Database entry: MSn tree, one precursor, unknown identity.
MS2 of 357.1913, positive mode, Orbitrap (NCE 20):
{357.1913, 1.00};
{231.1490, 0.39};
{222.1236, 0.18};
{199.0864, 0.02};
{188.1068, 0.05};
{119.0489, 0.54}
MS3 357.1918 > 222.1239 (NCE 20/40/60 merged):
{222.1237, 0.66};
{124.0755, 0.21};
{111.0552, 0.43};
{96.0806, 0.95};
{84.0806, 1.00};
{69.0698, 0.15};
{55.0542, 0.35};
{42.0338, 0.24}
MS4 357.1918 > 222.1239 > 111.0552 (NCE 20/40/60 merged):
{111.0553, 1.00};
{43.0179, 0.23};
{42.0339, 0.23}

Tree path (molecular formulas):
C19H25N4O3+ -(C8H9NO)-> C11H16N3O2+ -(C6H9NO)-> C5H7N2O+
- Adduct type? [M+H]+
- Predicted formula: C19H24N4O3
- Can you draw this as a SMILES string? Cc1cc(NC(=O)CN2CCC(NC(=O)c3ccccc3C)CC2)no1
